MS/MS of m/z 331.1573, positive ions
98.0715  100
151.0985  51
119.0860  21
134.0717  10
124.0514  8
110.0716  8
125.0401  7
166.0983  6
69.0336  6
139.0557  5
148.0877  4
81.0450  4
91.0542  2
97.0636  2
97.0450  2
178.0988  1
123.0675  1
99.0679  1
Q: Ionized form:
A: [M+H]+
Q: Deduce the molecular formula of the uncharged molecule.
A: C17H19FN4O2
Q: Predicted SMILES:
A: Cc1cc(NC(=O)CCCOc2ccccc2F)n(CCC#N)n1
Q: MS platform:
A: Bruker timsTOF Pro 2
Q: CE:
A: 40 eV
Q: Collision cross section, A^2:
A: 176.8
